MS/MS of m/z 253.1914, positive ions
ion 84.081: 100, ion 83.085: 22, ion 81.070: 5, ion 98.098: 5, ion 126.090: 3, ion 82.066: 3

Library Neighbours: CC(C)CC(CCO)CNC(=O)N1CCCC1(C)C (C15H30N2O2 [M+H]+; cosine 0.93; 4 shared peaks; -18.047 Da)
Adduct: [M+H-H2O]+
Candidate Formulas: C14H26N2O3 (+1.3 ppm), C7H23FN8O2 (+7.0 ppm), C12H23FN6 (-7.9 ppm), C14H26F4 (-8.8 ppm)
Formula: C14H26N2O3
Fragments: 84.081 C5H10N+; 83.085 C6H11+; 81.070 C6H9+
Smiles: CCC(CC)(CNC(=O)N1CCCC1(C)C)C(=O)O
Instrument: Bruker timsTOF Pro 2
Collision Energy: 60 eV
Ccs: 158.2
